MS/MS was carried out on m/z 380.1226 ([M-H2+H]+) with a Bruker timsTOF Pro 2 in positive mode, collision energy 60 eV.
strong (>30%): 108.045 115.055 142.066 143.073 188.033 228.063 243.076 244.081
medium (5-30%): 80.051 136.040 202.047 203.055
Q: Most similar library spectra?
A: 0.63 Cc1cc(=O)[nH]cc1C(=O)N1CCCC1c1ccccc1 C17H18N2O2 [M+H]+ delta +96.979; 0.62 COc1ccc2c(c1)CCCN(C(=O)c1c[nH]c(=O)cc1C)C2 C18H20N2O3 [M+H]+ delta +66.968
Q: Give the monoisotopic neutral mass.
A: 381.1300
Q: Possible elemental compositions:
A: C18H18F3N3O3 (+2.5 ppm), C15H23Cl2F2N5 (+2.9 ppm), C13H19ClF3N7O (+4.7 ppm); 114 CHNOPSFCl formulas within 10 ppm
Q: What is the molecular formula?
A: C18H18F3N3O3
Q: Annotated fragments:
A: 228.063 C11H9F3NO+; 143.073 C10H9N+; 115.055 C9H7+
Q: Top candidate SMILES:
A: O=C(NC1CCN(c2cccc(OC(F)(F)F)c2)C1)c1ncoc1C1CC1
